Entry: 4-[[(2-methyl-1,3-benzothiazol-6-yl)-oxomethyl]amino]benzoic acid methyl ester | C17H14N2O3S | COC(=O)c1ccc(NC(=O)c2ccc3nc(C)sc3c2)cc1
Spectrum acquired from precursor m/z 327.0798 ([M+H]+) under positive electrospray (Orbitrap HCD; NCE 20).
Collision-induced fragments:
150.0371; 9 / 176.0166; 21 / 295.0537; 6 / 327.0798; 100
